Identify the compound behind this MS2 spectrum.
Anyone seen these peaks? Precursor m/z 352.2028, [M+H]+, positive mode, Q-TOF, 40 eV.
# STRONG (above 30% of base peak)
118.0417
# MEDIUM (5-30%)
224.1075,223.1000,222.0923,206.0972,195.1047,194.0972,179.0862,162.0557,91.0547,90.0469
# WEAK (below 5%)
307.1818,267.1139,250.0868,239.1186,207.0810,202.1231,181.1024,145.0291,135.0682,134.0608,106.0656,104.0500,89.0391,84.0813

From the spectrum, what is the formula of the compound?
C21H25N3O2
What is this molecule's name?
2-phenyl-2-({4-[(piperidin-1-yl)methyl]phenyl}formamido)acetamide
Translate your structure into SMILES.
O=C(N)C(NC(=O)c1ccc(CN2CCCCC2)cc1)c1ccccc1
